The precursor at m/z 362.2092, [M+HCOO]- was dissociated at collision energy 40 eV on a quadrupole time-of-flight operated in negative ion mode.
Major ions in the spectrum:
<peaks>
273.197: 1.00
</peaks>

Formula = C18H27N3O2
Fragments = 273.197 C17H25N2O-
Smiles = Cc1cccc(C(C)(C)CNC(=O)C2CCCN(C(N)=O)C2)c1
